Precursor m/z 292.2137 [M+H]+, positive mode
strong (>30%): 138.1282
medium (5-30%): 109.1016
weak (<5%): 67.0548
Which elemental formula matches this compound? C15H25N5O
Ion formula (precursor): C15H26N5O+
Peak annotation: 138.1282 C9H16N+, 109.1016 C8H13+
Functional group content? amide, secondary amine, piperidine
Tentative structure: c1c(CNC(=O)C2NCCC3CCCCC32)nnn1CC
Compound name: N-[(1-ethyl-1H-1,2,3-triazol-4-yl)methyl]-decahydroisoquinoline-1-carboxamide
Instrument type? Bruker timsTOF Pro 2
CE: 40 eV
CCS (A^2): 170.9
